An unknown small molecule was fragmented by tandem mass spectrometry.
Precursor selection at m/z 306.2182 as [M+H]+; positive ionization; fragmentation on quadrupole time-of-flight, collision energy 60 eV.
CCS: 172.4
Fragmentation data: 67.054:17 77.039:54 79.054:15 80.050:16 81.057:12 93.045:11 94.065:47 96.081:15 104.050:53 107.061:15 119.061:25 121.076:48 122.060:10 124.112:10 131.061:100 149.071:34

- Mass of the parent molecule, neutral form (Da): 305.2103
- Give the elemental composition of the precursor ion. C17H28N3O2+
- Label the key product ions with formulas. 131.061 C8H7N2+; 104.050 C7H6N+; 77.039 C6H5+
- Formula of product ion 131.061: C8H7N2+
- Which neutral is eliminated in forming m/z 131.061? C9H21NO2
- Which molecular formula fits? C17H27N3O2
- Hydrogen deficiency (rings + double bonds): 6
- Groups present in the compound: amide; methoxy; pyrimidine
- Any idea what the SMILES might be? COCCC1CCCCN(C(=O)c2cncnc2C(C)C)C1
